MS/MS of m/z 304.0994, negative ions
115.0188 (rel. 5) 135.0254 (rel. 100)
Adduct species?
[M-H]-
Possible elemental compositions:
C7H18F2N5O4P (+0.8 ppm), C16H16FNO4 (+1.1 ppm), C11H19F4NO2S (-1.9 ppm), C10H18F3NO6 (-6.4 ppm), C13H20FNO4S (-9.9 ppm); 45 CHNOPSFCl formulas within 10 ppm
From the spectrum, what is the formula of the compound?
C16H16FNO4
Fragment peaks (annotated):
135.0254 C8H4FO-; 115.0188 C8H3O-
RDBE:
9
Q: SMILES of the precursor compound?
CC(CN(C(=O)c1cc2cc(F)ccc2o1)C1CC1)C(=O)O
Instrument:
Bruker timsTOF Pro 2
Collision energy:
40 eV
Collision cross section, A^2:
173.5
